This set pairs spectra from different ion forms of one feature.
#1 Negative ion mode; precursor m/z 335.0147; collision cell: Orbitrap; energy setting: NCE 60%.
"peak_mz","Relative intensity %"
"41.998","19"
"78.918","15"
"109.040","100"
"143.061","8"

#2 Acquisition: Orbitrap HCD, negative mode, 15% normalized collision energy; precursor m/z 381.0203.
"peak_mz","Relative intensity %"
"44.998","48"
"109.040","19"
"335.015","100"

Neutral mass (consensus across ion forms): 336.0220 from 335.0147 as [M-H]-, 336.0221 from 381.0203 as [M+HCOO]-
FORMULA: C13H13BrN4O2
FRAGMENTS: from the [M-H]- precursor, 109.040 C5H5N2O-; 78.918 Br-; 41.998 CNO-
SMILES: Cc1ccc(=O)n(CCNC(=O)c2cncc(Br)c2)n1
